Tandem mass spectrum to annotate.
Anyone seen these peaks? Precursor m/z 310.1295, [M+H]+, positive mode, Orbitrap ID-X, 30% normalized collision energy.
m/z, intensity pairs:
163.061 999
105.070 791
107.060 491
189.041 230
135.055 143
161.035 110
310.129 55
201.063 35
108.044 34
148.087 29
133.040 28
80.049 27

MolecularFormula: C16H15N5O2. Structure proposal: O=C(NCCc1ccccc1)Nc1ccc2[nH]nnc(=O)c2c1.
